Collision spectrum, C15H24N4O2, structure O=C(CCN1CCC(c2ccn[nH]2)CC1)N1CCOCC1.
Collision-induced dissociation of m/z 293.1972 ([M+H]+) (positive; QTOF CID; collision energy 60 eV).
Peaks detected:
70.065 3 C4H8N+
77.039 5 C6H5+
80.050 5 C5H6N+
81.045 17 C4H5N2+
81.057 3 C5H7N+
93.045 3 C5H5N2+
94.065 25 C6H8N+
104.050 3 C7H6N+
106.053 4 C6H6N2+
119.061 3 C7H7N2+
121.076 100 C7H9N2+
164.119 4 C9H14N3+
CCS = 172.2
